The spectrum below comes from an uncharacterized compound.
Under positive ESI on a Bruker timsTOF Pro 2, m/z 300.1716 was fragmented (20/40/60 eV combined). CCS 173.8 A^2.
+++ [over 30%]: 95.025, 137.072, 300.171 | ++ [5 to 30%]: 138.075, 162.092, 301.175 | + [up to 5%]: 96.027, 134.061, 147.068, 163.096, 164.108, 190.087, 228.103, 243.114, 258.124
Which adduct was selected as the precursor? [M+H]+
Anyone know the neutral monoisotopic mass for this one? 299.1634
Assign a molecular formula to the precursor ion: C17H22N3O2+
Fragment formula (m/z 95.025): C4H3N2O+
Which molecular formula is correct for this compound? C17H21N3O2
What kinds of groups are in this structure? amide; benzene ring; pyrazole
Structural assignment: CCCn1cc(C(=O)N2CC(C)Oc3cc(C)ccc32)cn1
